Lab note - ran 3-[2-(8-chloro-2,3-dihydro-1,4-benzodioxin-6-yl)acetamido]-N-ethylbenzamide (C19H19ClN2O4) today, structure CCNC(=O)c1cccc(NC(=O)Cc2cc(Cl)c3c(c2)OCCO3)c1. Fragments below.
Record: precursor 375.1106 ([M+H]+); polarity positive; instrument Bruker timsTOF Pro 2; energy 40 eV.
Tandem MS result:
pk 91.0552 2 / pk 92.0505 3 / pk 94.0658 19 / pk 120.0450 11 / pk 146.0243 2 / pk 155.0263 6 / pk 157.0055 4 / pk 165.0104 2 / pk 165.1028 21 / pk 181.0057 2 / pk 183.0212 100 / pk 210.0558 2 / pk 211.0675 3 / pk 230.0375 3 / pk 238.0865 10 / pk 239.0944 16 / pk 242.0817 4 / pk 267.0897 4 / pk 330.0534 35
CCS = 199.5
